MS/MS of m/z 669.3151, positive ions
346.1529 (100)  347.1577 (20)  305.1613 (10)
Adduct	[2M+Na]+
Formula	C19H21N3O2
Rdbe	11
Smiles	c1cc(C(=O)NC(CC(N)=O)C2CC2)c(C)nc1-c1ccccc1
Instrument	Bruker timsTOF Pro 2
Collision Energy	60 eV
Ccs	260.6
